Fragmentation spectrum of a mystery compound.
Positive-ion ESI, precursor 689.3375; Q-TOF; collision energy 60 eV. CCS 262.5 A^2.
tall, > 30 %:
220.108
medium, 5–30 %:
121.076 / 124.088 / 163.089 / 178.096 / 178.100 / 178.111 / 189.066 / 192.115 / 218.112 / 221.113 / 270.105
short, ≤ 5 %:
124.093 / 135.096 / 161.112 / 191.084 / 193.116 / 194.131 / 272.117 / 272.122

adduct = [2M+H]+
formula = C18H21FN4O2
groups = amide, lactam, benzene ring, pyrazole, aryl fluoride
smiles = Cc1cc(F)cc(NC(=O)C2CCC(=O)N(C)C2c2cnn(C)c2)c1
